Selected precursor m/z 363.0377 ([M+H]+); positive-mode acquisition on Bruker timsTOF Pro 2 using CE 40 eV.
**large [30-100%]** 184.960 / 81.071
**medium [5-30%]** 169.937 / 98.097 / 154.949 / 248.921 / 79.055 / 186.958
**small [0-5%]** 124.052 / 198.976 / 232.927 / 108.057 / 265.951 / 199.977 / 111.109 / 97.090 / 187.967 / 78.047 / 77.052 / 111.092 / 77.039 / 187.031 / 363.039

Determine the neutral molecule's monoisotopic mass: 362.0300
Which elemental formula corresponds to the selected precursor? C13H20BrN2O3S+
Key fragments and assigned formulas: 248.921 C7H6BrO3S+, 232.927 C7H6BrO2S+, 184.960 C7H6BrO+, 169.937 C6H3BrO+, 154.949 C6H4Br+, 98.097 C6H12N+, 81.071 C6H9+, 79.055 C6H7+
Looking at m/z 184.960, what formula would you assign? C7H6BrO+
Precursor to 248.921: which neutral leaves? C6H14N2
Molecular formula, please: C13H19BrN2O3S
Compute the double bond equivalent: 5
Structural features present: methoxy; primary amine; sulfonamide; benzene ring; aryl bromide
Structure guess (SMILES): COc1ccc(Br)c(S(=O)(=O)NC2CCCC2CN)c1
